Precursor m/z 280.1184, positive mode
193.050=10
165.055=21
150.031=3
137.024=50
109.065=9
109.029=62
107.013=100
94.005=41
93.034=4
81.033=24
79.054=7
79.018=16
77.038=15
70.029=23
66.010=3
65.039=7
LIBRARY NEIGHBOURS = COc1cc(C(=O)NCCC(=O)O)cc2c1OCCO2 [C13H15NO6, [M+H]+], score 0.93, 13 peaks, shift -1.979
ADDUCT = [M+H]+
NEUTRAL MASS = 279.1107
CANDIDATE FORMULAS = C14H17NO5 (+1.6 ppm), C15H13N5O (-3.2 ppm), C9H17F4NO4 (+6.3 ppm), C13H18N3O2P (-9.1 ppm); 17 CHNOPSFCl formulas within 10 ppm
FORMULA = C14H17NO5
PRECURSOR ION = C14H18NO5+
FRAGMENTS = 165.055 C9H9O3+, 137.024 C7H5O3+, 109.029 C6H5O2+, 107.013 C6H3O2+, 81.033 C5H5O+, 79.018 C5H3O+, 77.038 C6H5+, 70.029 C3H4NO+
GROUPS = amide, methoxy, benzene ring, morpholine
SMILES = COc1cc(C(=O)N2CCOCC2)cc2c1OCCO2
INSTRUMENT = Bruker timsTOF Pro 2
COLLISION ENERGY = 60 eV
CCS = 163.4
